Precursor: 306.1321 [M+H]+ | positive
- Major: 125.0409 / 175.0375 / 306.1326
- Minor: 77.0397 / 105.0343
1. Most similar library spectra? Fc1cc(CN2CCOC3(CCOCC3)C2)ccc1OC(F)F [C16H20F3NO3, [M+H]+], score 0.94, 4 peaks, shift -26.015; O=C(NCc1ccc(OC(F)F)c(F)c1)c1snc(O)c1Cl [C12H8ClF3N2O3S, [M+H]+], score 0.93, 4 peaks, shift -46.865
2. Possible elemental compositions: C14H18F3NO3 (+3.1 ppm), C11H23Cl2F2N3 (+3.7 ppm), C8H19F3N5O2P (+6.5 ppm), C9H21F2N3O4S (+9.0 ppm), C12H18ClF2N5 (+9.6 ppm); 33 CHNOPSFCl formulas within 10 ppm
3. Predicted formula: C14H18F3NO3
4. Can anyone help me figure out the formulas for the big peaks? 175.0375 C8H6F3O+
5. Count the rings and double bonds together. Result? 5
6. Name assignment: [(2S,5R)-5-[({[4-(difluoromethoxy)-3-fluorophenyl]methyl}amino)methyl]oxolan-2-yl]methanol
7. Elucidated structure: OCC1CCC(CNCc2ccc(OC(F)F)c(F)c2)O1
8. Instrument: Bruker timsTOF Pro 2
9. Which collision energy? stepped 20/40/60 eV
